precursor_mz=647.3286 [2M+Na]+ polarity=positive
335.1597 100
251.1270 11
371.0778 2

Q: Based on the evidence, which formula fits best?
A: C16H20N6O
Q: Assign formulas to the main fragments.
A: 335.1597 C16H20N6NaO+, 251.1270 C13H16N4Na+
Q: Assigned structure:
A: Cc1cc(C)c(C#N)c(N2CCN(C)C(c3nc(C)no3)C2)n1
Q: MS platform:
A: Bruker timsTOF Pro 2
Q: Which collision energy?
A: 20 eV
Q: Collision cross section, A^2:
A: 259.1
